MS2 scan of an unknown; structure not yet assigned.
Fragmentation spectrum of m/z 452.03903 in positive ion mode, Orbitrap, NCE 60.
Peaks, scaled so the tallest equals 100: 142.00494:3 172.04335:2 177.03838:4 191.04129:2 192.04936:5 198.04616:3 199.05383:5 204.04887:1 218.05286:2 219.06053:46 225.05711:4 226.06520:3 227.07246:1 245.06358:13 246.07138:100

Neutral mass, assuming [M+H]+: 452.03903 - 1.0073 = 451.0318 Da.
Mass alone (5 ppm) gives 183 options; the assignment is C18H12ClF2N5O3S, error 0.0 ppm, RDBE 14.
How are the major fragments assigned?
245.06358 C12H7F2N4+, loss of C6H6ClNO3S
225.05711 C12H6FN4+, loss of C6H7ClFNO3S
Putative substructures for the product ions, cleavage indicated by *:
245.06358 *Nc1ccc(F)c(C#Cc2cnc(N)nc2)c1F
Compound: GCN2iB. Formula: C18H12ClF2N5O3S. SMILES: Fc1ccc(NS(=O)(=O)c2cc(Cl)cnc2OC)c(F)c1C#Cc1cnc(N)nc1.
